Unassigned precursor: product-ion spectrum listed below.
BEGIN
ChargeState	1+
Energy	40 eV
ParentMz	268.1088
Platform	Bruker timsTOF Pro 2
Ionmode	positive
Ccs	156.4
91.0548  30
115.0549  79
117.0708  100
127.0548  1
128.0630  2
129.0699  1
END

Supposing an [M+H]+ ion, M works out to 268.1088 - 1.0073 = 267.1015 Da.
Mass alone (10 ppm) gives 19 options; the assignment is C15H13N3O2, error +2.8 ppm, RDBE 11.
So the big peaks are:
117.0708 C9H9+, loss of C6H5N3O2
115.0549 C9H7+, loss of C6H7N3O2
91.0548 C7H7+, loss of C8H7N3O2
For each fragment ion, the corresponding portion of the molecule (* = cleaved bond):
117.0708 *C1(c2ccccc2)CC1
115.0549 *C1(c2ccccc2)CC1
Structure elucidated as c1ccc(C2(c3nc(Cc4ccon4)no3)CC2)cc1; its formula is C15H13N3O2.
